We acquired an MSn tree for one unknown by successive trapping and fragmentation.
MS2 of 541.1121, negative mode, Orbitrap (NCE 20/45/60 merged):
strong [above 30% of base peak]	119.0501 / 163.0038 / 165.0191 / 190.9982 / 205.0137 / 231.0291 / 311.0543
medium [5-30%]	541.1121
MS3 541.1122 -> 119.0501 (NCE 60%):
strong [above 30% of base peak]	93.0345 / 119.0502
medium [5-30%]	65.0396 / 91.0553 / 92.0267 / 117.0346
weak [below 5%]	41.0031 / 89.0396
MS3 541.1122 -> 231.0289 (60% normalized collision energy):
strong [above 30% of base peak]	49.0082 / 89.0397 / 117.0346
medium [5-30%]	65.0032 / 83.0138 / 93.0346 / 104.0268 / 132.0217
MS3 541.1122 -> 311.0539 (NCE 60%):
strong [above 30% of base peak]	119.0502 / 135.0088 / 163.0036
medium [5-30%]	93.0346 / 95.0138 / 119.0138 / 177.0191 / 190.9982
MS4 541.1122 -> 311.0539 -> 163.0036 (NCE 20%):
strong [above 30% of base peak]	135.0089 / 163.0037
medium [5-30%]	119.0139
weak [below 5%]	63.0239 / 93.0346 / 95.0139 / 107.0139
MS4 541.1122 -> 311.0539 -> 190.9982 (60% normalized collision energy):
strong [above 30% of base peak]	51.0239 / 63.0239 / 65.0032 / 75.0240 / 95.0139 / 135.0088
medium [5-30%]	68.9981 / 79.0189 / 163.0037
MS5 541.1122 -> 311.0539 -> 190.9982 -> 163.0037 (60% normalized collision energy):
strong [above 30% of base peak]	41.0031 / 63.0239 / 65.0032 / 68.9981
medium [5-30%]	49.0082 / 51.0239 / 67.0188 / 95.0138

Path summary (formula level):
C30H21O10- -(C22H14O9)-> C8H7O-
C30H21O10- -(C18H14O5)-> C12H7O5-
C30H21O10- -(C13H10O4)-> C17H11O6- -(C9H8O2)-> C8H3O4-
By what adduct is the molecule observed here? [M-H]-. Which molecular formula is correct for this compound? C30H22O10. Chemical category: Biflavonoids and polyflavonoids. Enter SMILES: O=C1CC(c2ccc(O)cc2)Oc2cc(O)c(-c3c(O)cc(O)c4c3OC(c3ccc(O)cc3)CC4=O)c(O)c21. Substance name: Rhusflavone. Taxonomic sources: Toxicodendron succedaneum, Toxicodendron sylvestre.
